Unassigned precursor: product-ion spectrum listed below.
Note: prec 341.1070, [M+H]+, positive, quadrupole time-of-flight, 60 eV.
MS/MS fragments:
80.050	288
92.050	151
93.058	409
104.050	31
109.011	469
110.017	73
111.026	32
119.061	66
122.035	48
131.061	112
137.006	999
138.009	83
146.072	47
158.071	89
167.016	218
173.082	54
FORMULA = C17H16N4O2S
SMILES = O=C(Nc1cnn(Cc2ccncc2)c1)c1cc2c(s1)CCOC2
